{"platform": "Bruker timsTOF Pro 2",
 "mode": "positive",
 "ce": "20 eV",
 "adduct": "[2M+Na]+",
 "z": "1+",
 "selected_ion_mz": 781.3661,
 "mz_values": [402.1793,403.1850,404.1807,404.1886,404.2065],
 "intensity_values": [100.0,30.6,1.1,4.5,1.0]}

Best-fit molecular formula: C22H25N3O3
